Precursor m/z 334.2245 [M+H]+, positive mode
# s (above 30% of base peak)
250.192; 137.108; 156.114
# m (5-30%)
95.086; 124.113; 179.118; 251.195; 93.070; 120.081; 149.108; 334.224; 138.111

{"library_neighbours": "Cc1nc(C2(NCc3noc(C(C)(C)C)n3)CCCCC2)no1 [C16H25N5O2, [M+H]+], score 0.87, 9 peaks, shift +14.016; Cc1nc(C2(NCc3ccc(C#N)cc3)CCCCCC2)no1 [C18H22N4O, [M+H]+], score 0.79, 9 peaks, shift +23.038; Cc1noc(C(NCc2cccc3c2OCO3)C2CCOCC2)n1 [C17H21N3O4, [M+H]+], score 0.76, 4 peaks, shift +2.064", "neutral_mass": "333.2165", "formula": "C17H27N5O2", "smiles": "Cc1nc(C2(NCc3noc(C(C)(C)C)n3)CCCCCC2)no1", "name": "N-[(5-tert-butyl-1,2,4-oxadiazol-3-yl)methyl]-1-(5-methyl-1,2,4-oxadiazol-3-yl)cycloheptan-1-amine", "instrument": "Bruker timsTOF Pro 2", "collision_energy": "20/40/60 eV combined", "ccs": "186.5"}
